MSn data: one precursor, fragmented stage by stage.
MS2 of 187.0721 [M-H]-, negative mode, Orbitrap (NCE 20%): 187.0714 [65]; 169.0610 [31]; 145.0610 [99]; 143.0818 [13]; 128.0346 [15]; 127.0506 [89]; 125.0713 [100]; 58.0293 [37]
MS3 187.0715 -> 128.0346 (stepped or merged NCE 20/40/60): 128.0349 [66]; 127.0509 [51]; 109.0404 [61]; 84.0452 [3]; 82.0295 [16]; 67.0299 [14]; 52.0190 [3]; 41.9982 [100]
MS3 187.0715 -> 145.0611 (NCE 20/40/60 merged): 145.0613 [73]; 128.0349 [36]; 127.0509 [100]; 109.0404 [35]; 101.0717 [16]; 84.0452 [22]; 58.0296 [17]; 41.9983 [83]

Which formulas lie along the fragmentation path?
C7H11N2O4- -(C2H5NO)-> C5H6NO3-
C7H11N2O4- -(C2H2O)-> C5H9N2O3-
What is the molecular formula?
C7H12N2O4
What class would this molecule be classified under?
Organic acids and derivatives > Carboxylic acids and derivatives > Amino acids, peptides, and analogues
Pathway/superclass/class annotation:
Amino acids and Peptides > Small peptides
What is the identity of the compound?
N-Acetyl-L-glutamine
Putative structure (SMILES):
CC(=O)NC(CCC(N)=O)C(=O)O
Taxonomic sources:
Caenorhabditis elegans
